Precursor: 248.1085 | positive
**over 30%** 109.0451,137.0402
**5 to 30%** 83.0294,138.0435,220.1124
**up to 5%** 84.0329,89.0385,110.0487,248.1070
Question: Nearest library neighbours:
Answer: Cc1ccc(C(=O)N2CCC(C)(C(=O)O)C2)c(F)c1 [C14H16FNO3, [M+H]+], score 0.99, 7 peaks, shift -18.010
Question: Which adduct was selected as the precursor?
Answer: [M+H-NH3]+
Question: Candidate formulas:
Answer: C16H21ClO (-1.2 ppm), C14H17FN2O2 (+1.4 ppm), C13H22ClFO2 (-5.5 ppm), C9H20N4O3S (+8.2 ppm); 13 CHNOPSFCl formulas within 10 ppm
Question: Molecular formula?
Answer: C14H17FN2O2
Question: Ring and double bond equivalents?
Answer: 7
Question: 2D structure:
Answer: Cc1ccc(F)c(C(=O)N2CCCC(C(N)=O)C2)c1
Question: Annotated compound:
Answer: 1-(2-fluoro-5-methylbenzoyl)piperidine-3-carboxamide
Question: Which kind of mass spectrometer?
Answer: Bruker timsTOF Pro 2
Question: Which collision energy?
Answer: 20/40/60 eV combined
Question: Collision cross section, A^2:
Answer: 149.6
